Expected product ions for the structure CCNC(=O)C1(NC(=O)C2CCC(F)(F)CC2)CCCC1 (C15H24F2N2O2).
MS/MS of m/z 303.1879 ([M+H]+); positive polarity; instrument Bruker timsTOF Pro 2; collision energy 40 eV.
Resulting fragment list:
High, over 30%: 84.0816 99.0612 119.0673. Mid, 5 to 30%: 79.0547. Low, up to 5%: 147.0621 230.1353.
Ion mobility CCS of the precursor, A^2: 170.8
